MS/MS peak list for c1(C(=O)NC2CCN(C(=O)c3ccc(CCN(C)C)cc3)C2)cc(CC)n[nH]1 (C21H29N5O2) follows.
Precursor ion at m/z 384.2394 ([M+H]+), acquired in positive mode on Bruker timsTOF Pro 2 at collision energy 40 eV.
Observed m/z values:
384.2412	9
262.1922	9
245.1641	4
235.1192	7
200.1070	4
192.1134	7
178.0973	4
163.0977	9
131.0495	100
123.0555	22
103.0544	13
70.0645	6
